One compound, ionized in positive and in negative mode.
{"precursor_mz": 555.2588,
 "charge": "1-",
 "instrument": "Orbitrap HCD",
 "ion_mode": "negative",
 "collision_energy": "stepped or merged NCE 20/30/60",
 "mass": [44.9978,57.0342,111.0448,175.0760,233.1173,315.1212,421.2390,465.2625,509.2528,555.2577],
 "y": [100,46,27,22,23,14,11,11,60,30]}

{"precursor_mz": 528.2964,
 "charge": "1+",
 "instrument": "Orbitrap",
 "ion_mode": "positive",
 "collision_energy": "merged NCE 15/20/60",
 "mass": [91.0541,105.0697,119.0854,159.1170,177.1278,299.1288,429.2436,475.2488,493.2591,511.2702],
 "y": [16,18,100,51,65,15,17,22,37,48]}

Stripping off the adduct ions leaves 510.2606 from 555.2588 as [M+HCOO]-, 510.2626 from 528.2964 as [M+NH4]+.
formula: C30H38O7
fragments: from the [M+HCOO]- precursor, 509.2528 C30H37O7-, 233.1173 C14H17O3-, 111.0448 C6H7O2-, 57.0342 C3H5O-, 44.9978 CHO2-
class: Lipids and lipid-like molecules / Prenol lipids
np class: Terpenoids > Sesquiterpenoids > Pseudoguaiane sesquiterpenoids
smiles: C=C1C(=O)OC2CC(C)C3(O)C=C(C(C)=O)C4(CC3CC12)C(=O)OC1CC(C)C(CCC(C)=O)=CCC14
reported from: Xanthium strumarium, Xanthium pungens
